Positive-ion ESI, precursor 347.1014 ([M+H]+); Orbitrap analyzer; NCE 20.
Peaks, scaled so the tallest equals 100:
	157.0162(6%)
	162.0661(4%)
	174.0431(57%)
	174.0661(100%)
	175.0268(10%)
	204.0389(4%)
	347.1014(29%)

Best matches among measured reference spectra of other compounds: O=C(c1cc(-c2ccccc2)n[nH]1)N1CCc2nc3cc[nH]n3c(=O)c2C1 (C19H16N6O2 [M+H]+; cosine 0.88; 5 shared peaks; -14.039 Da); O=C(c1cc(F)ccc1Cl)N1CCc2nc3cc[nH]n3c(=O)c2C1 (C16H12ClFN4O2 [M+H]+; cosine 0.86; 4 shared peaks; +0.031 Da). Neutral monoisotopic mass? 346.0945. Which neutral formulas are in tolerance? C12H19Cl2F3N4 (+0.7 ppm), C15H15ClN6O2 (-1.1 ppm), C11H21F2N2O4PS (+3.9 ppm), C23H16ClF (+4.8 ppm); 53 CHNOPSFCl formulas within 5 ppm. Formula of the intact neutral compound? C15H15ClN6O2. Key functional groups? amide, pyrazole, pyrimidine, aryl chloride. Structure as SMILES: CCn1cc(Cl)c(C(=O)N2CCc3nc4cc[nH]n4c(=O)c3C2)n1.
